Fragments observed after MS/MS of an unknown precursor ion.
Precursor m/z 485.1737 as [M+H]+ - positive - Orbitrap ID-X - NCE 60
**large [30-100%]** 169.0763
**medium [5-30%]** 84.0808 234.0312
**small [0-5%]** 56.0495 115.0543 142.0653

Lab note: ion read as [M+H]+, so M = 485.1737 - 1.0073 = 484.1664 Da.
Mass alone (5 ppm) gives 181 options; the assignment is C24H23F3N6S, error +1.5 ppm, RDBE 15.
Assigned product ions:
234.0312 C8H7F3N3S+, loss of C16H17N3
169.0763 C11H9N2+, loss of C13H15F3N4S
142.0653 C10H8N+, loss of C14H16F3N5S
115.0543 C9H7+, loss of C15H17F3N6S
84.0808 C5H10N+, loss of C19H14F3N5S; tetrahydropyridinium (piperidine type)
Structural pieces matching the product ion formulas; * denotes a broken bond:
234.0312 *Nc1ncnc2sc(CC(F)(F)F)cc12
169.0763 *Cc1ccc2[nH]c(C#N)cc2c1C
142.0653 *Cc1ccc2[nH]c(*)cc2c1C
84.0808 *C1CCN(*)CC1
Formula C24H23F3N6S - structure C1CN(Cc2ccc3[nH]c(C#N)cc3c2C)CCC1Nc1ncnc2sc(CC(F)(F)F)cc12.
